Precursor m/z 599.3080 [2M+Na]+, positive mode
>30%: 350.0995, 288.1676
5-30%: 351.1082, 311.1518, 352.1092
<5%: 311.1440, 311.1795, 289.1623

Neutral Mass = 288.1586
Formula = C15H20N4O2
Instrument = Bruker timsTOF Pro 2
Collision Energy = stepped 20/40/60 eV
Ccs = 253.1
